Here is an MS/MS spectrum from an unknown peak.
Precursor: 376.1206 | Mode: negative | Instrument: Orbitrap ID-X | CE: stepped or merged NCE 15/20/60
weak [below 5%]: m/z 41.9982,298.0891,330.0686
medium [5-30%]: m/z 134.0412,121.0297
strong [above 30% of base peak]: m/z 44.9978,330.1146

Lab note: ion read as [M+HCOO]-, so M = 376.1206 - 44.9982 = 331.1224 Da.
Of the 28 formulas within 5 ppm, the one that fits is C18H18FNO4 (+1.2 ppm, RDBE 10).
Interpreting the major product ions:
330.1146 C18H17FNO4-, loss of formic acid from the adduct (CH2O2)
298.0891 C17H13FNO3-, loss of C2H6O3
134.0412 C8H5FN-, loss of C11H14O6
121.0297 C7H5O2-, loss of C12H14FNO4
44.9978 CHO2-, loss of C18H18FNO4
41.9982 CNO-, loss of C18H19FO5; cyanate
Structural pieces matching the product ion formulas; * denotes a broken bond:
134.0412 *NCC(*)c1cccc(F)c1
121.0297 *OC(=O)c1ccc(*)cc1
With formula C18H18FNO4, the structure that explains the spectrum is COC(=O)c1ccc(C(=O)NCC(OC)c2cccc(F)c2)cc1.
